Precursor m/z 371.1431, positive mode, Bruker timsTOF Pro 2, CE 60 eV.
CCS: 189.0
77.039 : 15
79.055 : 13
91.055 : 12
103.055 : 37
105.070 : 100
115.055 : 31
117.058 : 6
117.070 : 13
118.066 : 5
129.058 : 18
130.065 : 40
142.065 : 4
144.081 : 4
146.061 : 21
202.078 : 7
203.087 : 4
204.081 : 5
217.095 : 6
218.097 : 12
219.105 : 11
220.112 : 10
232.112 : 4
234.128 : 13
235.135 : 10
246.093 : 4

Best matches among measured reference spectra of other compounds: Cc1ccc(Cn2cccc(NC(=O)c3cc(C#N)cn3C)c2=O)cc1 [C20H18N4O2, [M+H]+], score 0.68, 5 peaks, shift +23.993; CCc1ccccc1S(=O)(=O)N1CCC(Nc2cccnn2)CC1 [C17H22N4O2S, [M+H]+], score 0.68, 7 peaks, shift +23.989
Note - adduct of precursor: [M+H]+
What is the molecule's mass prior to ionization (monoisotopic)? 370.1351
What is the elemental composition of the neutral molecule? C20H22N2O3S
Assign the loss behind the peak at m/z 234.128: C3H7NO3S
Putative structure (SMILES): CN(C)S(=O)(=O)c1cccc2c1CCN(C(=O)C1Cc3ccccc31)C2
